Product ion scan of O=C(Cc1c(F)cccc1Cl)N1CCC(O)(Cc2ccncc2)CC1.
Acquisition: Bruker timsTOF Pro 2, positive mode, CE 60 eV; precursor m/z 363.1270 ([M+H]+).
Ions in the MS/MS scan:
77.0390/0.03[C6H5+] 78.0342/0.06[C5H4N+] 79.0416/0.03[C5H5N+] 92.0496/0.02[C6H6N+] 93.0577/0.16[C6H7N+] 94.0656/1.00[C6H8N+] 107.0293/0.02[C7H4F+] 132.0806/0.04[C9H10N+] 143.0061/0.50[C7H5ClF+] 146.0965/0.04[C10H12N+] 188.0274/0.03[C8H8ClFNO+]
Collision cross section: 189.6
